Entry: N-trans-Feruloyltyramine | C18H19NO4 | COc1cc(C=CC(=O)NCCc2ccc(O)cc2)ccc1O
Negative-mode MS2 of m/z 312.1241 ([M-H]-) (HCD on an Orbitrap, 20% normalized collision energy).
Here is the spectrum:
• (148.0533, 24)
• (178.0510, 68)
• (297.0994, 134)
• (312.1227, 1000)
